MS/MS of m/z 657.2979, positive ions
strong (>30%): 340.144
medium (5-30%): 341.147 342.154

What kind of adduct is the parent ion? [2M+Na]+. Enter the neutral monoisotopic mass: 317.1540. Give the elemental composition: C17H20FN3O2. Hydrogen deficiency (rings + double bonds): 9. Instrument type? Bruker timsTOF Pro 2. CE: 20 eV. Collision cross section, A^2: 255.2.
